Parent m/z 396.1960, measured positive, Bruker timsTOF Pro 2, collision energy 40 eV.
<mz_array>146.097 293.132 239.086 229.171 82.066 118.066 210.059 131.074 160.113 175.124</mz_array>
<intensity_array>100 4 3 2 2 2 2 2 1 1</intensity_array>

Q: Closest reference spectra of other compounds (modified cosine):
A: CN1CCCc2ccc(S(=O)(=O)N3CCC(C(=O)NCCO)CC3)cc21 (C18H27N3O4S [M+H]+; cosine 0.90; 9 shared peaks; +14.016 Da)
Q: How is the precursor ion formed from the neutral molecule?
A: [M+H]+
Q: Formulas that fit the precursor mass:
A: C19H29N3O4S (+2.1 ppm), C12H29F3N5O4P (-5.6 ppm), C20H30FN3S2 (+5.6 ppm), C15H31ClN5O3P (+8.7 ppm); 76 CHNOPSFCl formulas within 10 ppm
Q: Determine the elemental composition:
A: C19H29N3O4S
Q: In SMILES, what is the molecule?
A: S(=O)(=O)(c1ccc2c(c1)N(C)CCC2)N1CCC(N(CC)CC(=O)O)CC1
